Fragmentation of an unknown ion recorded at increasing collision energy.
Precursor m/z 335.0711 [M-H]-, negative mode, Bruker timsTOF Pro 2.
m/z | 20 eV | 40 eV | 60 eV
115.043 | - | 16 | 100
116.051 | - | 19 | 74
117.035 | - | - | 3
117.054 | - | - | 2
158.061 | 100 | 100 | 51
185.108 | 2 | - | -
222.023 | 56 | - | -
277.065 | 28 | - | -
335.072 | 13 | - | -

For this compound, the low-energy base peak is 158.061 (C10H8NO-) and the high-energy base peak is 115.043 (C8H5N-).
1. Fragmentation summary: 277.065 C13H13N2O3S-; 222.023 C10H8NO3S-; 158.061 C10H8NO-; 116.051 C8H6N-; 115.043 C8H5N-
2. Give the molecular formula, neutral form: C15H16N2O5S
3. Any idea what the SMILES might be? C=CCN(CC(=O)O)S(=O)(=O)c1nc(C)oc1-c1ccccc1
